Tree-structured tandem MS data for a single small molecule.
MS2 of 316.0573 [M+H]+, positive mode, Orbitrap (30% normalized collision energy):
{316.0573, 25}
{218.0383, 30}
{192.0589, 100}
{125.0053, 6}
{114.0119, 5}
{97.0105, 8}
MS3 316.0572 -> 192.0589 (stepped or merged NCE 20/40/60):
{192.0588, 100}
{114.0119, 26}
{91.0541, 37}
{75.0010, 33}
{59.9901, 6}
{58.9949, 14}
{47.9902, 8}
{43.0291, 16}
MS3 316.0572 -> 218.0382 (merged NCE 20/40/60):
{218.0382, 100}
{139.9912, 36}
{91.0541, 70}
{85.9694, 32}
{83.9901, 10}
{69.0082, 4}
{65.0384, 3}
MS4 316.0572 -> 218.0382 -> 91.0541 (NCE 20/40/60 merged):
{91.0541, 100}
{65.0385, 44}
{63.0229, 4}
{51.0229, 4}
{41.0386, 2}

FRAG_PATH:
C15H14N3OS2+ -(C6H4OS)-> C9H10N3S+
C15H14N3OS2+ -(C5H6S)-> C10H8N3OS+ -(C3HN3OS)-> C7H7+
1. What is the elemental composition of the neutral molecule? C15H13N3OS2
2. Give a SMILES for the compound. O=C(Cc1cccs1)Nc1nnc(Cc2ccccc2)s1
3. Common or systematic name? N-(5-benzyl-1,3,4-thiadiazol-2-yl)-2-(thiophen-2-yl)acetamide
